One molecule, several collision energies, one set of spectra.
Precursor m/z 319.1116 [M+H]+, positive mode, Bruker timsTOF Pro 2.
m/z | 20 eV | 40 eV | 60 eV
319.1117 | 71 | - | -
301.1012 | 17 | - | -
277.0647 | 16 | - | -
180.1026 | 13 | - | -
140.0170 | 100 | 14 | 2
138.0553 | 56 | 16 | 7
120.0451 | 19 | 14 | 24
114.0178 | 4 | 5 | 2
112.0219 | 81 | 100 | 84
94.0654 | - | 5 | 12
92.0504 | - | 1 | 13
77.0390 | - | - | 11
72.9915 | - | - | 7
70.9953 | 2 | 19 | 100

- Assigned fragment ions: 301.1012 C16H17N2O2S+, 277.0647 C13H13N2O3S+, 180.1026 C10H14NO2+, 140.0170 C6H6NOS+, 138.0553 C7H8NO2+, 120.0451 C7H6NO+, 112.0219 C5H6NS+, 94.0654 C6H8N+
- Elemental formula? C16H18N2O3S
- Annotation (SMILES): Cc1nc(CC(=O)Nc2ccc(C(=O)OC(C)C)cc2)cs1
- Compound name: propan-2-yl 4-[2-(2-methyl-1,3-thiazol-4-yl)acetamido]benzoate
